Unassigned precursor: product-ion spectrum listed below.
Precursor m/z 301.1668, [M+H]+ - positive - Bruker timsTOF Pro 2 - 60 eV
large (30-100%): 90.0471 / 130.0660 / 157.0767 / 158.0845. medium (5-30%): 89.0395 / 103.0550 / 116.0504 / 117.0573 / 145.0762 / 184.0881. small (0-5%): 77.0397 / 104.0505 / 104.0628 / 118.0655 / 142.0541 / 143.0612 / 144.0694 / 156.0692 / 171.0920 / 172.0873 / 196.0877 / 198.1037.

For [M+H]+ the neutral molecule weighs 301.1668 - 1.0073 = 300.1595.
Even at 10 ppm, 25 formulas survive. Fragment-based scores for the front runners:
C16H20N4O2 +3.0 ppm, 100%
C9H17FN10O +8.1 ppm, 100%
C11H18F2N8 -9.1 ppm, 80%
Fragment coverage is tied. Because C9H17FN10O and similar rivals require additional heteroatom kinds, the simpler C16H20N4O2 is chosen (+3.0 ppm; RDBE 9).
So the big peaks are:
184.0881 C11H10N3+, loss of C5H11NO2
158.0845 C10H10N2+, loss of C6H11N2O2
157.0767 C10H9N2+, loss of C6H12N2O2
116.0504 C8H6N+, loss of C8H15N3O2
103.0550 C8H7+, loss of C8H14N4O2
90.0471 C7H6+, loss of C9H15N4O2
89.0395 C7H5+, loss of C9H16N4O2
Proposed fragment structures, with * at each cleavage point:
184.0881 *CN(*)Cc1ccc(-n2ccnc2)cc1
158.0845 *Cc1ccc(-n2ccnc2)cc1
157.0767 *Cc1ccc(-n2ccnc2)cc1
90.0471 *Cc1ccc(*)cc1
The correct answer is (2S,4S)-1-{[4-(1H-imidazol-1-yl)phenyl]methyl}-4-methoxypyrrolidine-2-carboxamide, C16H20N4O2, SMILES COC1CC(C(N)=O)N(Cc2ccc(-n3ccnc3)cc2)C1.
